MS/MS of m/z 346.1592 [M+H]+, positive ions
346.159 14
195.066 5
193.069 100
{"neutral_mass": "345.1511", "candidate_formulas": "C18H23N3O2S (+2.4 ppm), C11H20FN9OS (+6.9 ppm), C9H22F2N7O3P (+8.5 ppm); 58 CHNOPSFCl formulas within 10 ppm", "formula": "C18H23N3O2S", "fragments": "193.069 C11H13OS+", "smiles": "Cc1nc(C2(NC(=O)c3cc4c(s3)CCCCCC4)CCC2)no1", "instrument": "Bruker timsTOF Pro 2", "collision_energy": "20 eV", "ccs": "186.8"}
